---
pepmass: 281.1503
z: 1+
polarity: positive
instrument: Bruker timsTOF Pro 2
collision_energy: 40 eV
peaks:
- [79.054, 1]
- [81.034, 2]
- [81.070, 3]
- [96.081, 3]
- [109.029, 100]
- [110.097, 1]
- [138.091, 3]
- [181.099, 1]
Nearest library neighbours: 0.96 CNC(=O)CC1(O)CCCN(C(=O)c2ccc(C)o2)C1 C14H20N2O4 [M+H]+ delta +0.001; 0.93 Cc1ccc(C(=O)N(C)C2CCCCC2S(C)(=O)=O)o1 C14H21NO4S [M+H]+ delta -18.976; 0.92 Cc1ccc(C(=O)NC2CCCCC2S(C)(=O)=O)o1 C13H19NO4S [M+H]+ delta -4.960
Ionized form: [M+H]+
Formula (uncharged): C14H20N2O4
Structure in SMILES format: CNC(=O)CC1(O)CCCN(C(=O)c2occc2C)C1
